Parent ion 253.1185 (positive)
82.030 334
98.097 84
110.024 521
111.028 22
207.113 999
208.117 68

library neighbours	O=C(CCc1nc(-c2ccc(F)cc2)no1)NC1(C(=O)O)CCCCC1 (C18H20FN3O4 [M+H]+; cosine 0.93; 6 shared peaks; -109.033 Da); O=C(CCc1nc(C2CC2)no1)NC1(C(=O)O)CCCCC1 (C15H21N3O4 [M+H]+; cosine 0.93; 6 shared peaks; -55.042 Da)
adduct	[M+H]+
formula	C12H16N2O4
name	3-methyl-1-(4-methyl-1,3-oxazole-5-carbonyl)piperidine-2-carboxylic acid
smiles	Cc1ncoc1C(=O)N1CCCC(C)C1C(=O)O
instrument	Bruker timsTOF Pro 2
collision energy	stepped 20/40/60 eV
